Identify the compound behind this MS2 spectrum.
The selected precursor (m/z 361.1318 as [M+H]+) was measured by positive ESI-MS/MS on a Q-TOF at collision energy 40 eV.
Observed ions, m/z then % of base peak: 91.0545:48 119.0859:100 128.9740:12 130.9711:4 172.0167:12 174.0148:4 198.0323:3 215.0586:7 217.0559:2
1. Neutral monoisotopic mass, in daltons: 360.1241
2. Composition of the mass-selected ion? C19H22ClN2O3+
3. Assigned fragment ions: 215.0586 C9H12ClN2O2+; 172.0167 C7H7ClNO2+; 128.9740 C5H2ClO2+; 119.0859 C9H11+
4. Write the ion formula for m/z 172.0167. C7H7ClNO2+
5. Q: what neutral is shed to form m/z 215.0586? C10H10O
6. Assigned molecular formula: C19H21ClN2O3
7. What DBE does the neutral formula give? 10
8. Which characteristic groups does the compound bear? amide; benzene ring; piperazine; furan; aryl chloride
9. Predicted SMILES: CC(C)(C(=O)N1CCN(C(=O)c2ccc(Cl)o2)CC1)c1ccccc1
10. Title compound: 1-[4-(5-chlorofuran-2-carbonyl)piperazin-1-yl]-2-methyl-2-phenylpropan-1-one
